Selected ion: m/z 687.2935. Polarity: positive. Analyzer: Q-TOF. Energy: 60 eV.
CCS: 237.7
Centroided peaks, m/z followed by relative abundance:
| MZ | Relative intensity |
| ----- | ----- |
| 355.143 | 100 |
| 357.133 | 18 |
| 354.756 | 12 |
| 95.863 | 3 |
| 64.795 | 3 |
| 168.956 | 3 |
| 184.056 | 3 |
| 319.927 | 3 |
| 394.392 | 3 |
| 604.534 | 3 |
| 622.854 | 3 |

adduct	[2M+Na]+
formula	C18H21FN2O3
fragments	355.143 C18H21FN2NaO3+
groups	carboxylic acid, amide, benzene ring, indole, pyrrolidine
name	2-fluoro-2-{1-[3-(1-methyl-1H-indol-3-yl)propanoyl]pyrrolidin-3-yl}acetic acid
smiles	Cn1cc(CCC(=O)N2CCC(C(F)C(=O)O)C2)c2ccccc21
